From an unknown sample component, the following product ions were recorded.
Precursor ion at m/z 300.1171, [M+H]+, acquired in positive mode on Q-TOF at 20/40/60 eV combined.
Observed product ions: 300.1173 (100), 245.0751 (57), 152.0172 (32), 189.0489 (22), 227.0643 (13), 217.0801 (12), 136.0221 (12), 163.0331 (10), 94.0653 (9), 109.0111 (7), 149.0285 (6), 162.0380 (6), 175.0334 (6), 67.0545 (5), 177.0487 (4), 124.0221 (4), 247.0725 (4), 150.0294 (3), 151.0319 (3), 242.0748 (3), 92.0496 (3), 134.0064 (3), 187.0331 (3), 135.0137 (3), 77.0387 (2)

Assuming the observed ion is [M+H]+, M is 300.1171 - 1.0073 = 299.1098 Da.
Candidates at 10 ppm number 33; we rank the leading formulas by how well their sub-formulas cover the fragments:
C16H17N3OS +2.0 ppm, 92%
C8H19ClFN7S +1.0 ppm, 73%
C10H16F3N3O4 +1.8 ppm, 71%
The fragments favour C16H17N3OS (+2.0 ppm; RDBE 10).
MS2 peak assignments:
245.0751 C13H13N2OS+, loss of C3H5N
227.0643 C13H11N2S+, loss of C3H7NO
217.0801 C12H13N2S+, loss of C4H5NO
189.0489 C10H9N2S+, loss of C6H9NO
163.0331 C8H7N2S+, loss of C8H11NO
136.0221 C7H6NS+, loss of C9H12N2O
94.0653 C6H8N+, loss of C10H10N2OS
Assign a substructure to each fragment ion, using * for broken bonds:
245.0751 *C(=O)C1CCCN(c2nc3ccccc3s2)C1
217.0801 *C1CCCN(c2nc3ccccc3s2)C1
136.0221 *c1nc2ccccc2s1
Final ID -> C#CCNC(=O)C1CCCN(c2nc3ccccc3s2)C1 | C16H17N3OS
